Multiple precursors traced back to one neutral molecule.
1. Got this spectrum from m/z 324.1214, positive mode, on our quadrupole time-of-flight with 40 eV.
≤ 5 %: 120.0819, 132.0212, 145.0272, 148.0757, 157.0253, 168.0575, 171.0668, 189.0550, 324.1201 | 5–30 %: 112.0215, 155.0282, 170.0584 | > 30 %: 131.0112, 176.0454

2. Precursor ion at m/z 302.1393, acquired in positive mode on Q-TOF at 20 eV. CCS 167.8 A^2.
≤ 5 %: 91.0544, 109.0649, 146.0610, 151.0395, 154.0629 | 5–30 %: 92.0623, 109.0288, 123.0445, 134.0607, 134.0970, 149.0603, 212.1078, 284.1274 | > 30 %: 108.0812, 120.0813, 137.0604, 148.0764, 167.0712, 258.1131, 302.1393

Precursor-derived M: 301.1322 from 324.1214 as [M+Na]+, 301.1320 from 302.1393 as [M+H]+.
Formula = C17H19NO4
Fragments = from the [M+H]+ precursor, 258.1131 C15H16NO3+, 148.0764 C9H10NO+, 137.0604 C8H9O2+, 120.0813 C8H10N+, 108.0812 C7H10N+
Smiles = C(=O)(COc1ccccc1OCCO)N(C)c1ccccc1
